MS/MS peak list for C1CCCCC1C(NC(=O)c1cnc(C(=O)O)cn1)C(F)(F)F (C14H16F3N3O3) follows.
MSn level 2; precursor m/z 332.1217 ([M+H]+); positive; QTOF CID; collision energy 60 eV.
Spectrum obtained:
73.0456:15.9
77.0397:40.7
79.0545:61.9
81.0703:45.0 <C6H9+>
83.0298:49.6
94.0401:35.7 <C4H4N3+>
95.0300:17.2
97.0460:56.1
98.0220:47.3 <C2H3F3N+>
103.0354:58.6 <C5H5F2+>
103.0406:15.3
105.0703:60.5
109.0459:28.4
110.0527:27.2
117.0521:16.8 <C6H7F2+>
123.0415:70.3 <C5H6F3+>
123.0617:95.6
125.0759:100.0 <C8H10F+>
137.0560:19.2 <C6H8F3+>
143.0654:15.2 <C8H9F2+>
Collision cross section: 183.8
